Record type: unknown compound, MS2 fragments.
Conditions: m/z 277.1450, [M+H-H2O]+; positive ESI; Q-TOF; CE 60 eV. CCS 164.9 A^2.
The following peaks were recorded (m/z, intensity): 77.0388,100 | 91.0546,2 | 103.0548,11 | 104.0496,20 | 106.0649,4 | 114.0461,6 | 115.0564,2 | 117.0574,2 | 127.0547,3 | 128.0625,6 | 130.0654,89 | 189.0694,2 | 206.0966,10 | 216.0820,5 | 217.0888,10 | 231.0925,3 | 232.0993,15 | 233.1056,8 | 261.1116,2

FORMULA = C17H18N4O
SMILES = CC(Nc1cccc(CO)c1)c1cn(-c2ccccc2)nn1
